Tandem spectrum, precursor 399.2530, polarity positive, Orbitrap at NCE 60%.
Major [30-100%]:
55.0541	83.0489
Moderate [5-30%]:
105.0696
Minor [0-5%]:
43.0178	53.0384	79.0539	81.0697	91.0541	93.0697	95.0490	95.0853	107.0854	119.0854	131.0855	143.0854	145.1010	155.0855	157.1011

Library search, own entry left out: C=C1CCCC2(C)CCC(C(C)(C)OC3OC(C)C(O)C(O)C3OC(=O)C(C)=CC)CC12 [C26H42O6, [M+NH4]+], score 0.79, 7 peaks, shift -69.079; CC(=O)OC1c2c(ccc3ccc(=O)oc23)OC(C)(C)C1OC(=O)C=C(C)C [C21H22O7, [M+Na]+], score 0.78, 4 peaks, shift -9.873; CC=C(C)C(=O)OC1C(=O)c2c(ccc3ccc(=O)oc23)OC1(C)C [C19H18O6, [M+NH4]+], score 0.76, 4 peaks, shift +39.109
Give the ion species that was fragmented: [M+H-H2O]+
What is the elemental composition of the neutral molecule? C25H36O5
What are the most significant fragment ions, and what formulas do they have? 83.0489 C5H7O+; 81.0697 C6H9+; 55.0541 C4H7+
Natural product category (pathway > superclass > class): Terpenoids; Sesquiterpenoids
Write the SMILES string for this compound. CC(C)=CCCC1(C)C=CC(OC(=O)C=C(C)C)C(C)(O)C=CC(=O)C(CO)=CC1
Name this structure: vibsanin B
Q: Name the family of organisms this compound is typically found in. Adoxaceae
